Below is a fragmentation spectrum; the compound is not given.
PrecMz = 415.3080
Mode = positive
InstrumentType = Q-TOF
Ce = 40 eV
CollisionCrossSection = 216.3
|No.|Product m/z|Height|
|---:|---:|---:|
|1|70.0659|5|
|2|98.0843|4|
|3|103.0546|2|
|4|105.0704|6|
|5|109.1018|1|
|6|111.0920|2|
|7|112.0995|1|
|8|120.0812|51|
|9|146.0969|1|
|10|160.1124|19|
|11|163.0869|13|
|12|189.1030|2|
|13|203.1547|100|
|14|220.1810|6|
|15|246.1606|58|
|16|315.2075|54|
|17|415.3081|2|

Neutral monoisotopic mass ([M+H]+): 415.3080 - 1.0073 = 414.3007 Da
Of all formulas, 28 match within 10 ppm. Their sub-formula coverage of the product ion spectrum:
C24H38N4O2 +3.0 ppm, 98%
C17H35FN10O +6.7 ppm, 80%
C22H37F3N4 +8.9 ppm, 77%
C20H34N10 +9.5 ppm, 77%
C24H38N4O2 is favoured by the fragmentation data (+3.0 ppm; RDBE 8).
Assign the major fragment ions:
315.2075 C19H27N2O2+, loss of C5H12N2
246.1606 C14H20N3O+, loss of C10H19NO
220.1810 C13H22N3+, loss of C11H17NO2
203.1547 C13H19N2+, loss of C11H20N2O2
163.0869 C9H11N2O+, loss of C15H28N2O
160.1124 C11H14N+, loss of C13H25N3O2
120.0812 C8H10N+, loss of C16H29N3O2
105.0704 C8H9+, loss of C16H30N4O2
70.0659 C4H8N+, loss of C20H31N3O2
Answer: 1-[2-(4-methylpiperazin-1-yl)-1-phenylethyl]-3-{3-oxaspiro[5.5]undecan-9-yl}urea; C24H38N4O2; N1(CC(NC(=O)NC2CCC3(CCOCC3)CC2)c2ccccc2)CCN(C)CC1
